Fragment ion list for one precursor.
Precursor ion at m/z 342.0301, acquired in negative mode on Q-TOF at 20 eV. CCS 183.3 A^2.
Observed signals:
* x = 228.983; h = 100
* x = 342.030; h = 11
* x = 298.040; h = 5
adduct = [M-H]-
neutral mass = 343.0378
fragments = 298.040 C14H14Cl2NO2-
formula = C15H15Cl2NO4
rdbe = 8
groups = carboxylic acid, amide, benzene ring, morpholine, aryl chloride
smiles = O=C(O)C1COCCN1C(=O)C1CC1c1cc(Cl)cc(Cl)c1
